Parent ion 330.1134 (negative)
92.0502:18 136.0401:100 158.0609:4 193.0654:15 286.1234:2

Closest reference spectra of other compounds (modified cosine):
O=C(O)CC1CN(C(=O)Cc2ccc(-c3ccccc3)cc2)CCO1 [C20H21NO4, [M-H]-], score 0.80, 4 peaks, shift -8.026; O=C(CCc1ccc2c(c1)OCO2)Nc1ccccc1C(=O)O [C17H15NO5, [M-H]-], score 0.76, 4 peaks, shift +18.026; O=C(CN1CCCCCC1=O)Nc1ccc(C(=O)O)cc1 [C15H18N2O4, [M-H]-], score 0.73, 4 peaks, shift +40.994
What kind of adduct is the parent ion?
[M-H]-
Neutral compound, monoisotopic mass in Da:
331.1208
Which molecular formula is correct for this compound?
C21H17NO3
Give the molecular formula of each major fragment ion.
193.0654 C14H9O-; 136.0401 C7H6NO2-; 92.0502 C6H6N-
Assigned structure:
CC(=CC(=O)Nc1ccccc1C(=O)O)c1ccc2ccccc2c1
MS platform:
Orbitrap ID-X
Collision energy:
NCE 30
